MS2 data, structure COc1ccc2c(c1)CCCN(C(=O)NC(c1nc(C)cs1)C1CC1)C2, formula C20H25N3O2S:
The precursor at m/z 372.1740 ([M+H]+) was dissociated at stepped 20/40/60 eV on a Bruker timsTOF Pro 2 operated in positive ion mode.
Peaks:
|| m/z || height % || annotation ||
|| 152.054 || 100 || C8H10NS+ ||
|| 195.060 || 32 || C9H11N2OS+ ||
|| 135.081 || 27 || C9H11O+ ||
|| 150.038 || 25 || C8H8NS+ ||
|| 178.123 || 24 || C11H16NO+ ||
|| 137.030 || 23 || C7H7NS+ ||
|| 372.175 || 10 || C20H26N3O2S+ ||
|| 161.097 || 7 || C11H13O+ ||
Ion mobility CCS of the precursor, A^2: 187.2
